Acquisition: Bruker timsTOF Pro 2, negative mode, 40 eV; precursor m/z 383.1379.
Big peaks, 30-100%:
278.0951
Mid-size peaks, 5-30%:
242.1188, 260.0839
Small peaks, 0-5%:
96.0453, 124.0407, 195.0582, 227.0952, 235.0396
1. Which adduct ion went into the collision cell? [M+HCOO]-
2. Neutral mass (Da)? 338.1397
3. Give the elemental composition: C17H23ClN2O3
4. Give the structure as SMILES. CC(C)c1ccc(C(=O)N2CCCC(O)(CC(N)=O)C2)cc1Cl
